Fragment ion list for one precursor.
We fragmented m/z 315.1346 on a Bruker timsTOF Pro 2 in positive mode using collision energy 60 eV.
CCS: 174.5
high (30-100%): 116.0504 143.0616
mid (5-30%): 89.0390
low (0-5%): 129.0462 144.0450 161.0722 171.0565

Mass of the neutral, [M+H]+ basis: 315.1346 - 1.0073 = 314.1273 Da
Against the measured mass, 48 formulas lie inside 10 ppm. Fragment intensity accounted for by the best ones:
C10H18N8O2S -0.1 ppm, 98%
C17H18N2O4 +2.1 ppm, 100%
C11H19N6O3P +5.4 ppm, 98%
C15H15FN6O -5.8 ppm, 100%
Coverage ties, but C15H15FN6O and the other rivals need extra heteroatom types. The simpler C17H18N2O4 is right (+2.1 ppm; RDBE 10).
Interpretation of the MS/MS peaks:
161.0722 C9H9N2O+, loss of C8H10O3
144.0450 C9H6NO+, loss of C8H13NO3
143.0616 C9H7N2+, loss of C8H12O4
Formula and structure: C17H18N2O4; CCOC(=O)c1cc(NC(=O)C2CCCO2)c2ccccc2n1
